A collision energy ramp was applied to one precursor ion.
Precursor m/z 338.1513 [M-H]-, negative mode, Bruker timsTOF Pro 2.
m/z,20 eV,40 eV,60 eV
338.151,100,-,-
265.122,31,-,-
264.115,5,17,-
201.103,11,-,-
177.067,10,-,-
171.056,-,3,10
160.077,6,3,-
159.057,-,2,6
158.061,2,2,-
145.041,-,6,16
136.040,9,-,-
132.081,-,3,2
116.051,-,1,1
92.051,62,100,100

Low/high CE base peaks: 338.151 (C19H20N3O3-) / 92.051 (C6H6N-).
Q: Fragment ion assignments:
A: 264.115 C16H14N3O-, 201.103 C12H13N2O-, 177.067 C9H9N2O2-, 171.056 C10H7N2O-, 145.041 C8H5N2O-, 92.051 C6H6N-
Q: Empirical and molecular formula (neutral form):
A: C19H21N3O3
Q: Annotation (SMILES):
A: CCN(Cc1ncccc1C(=O)O)C1CCN(c2ccccc2)C1=O
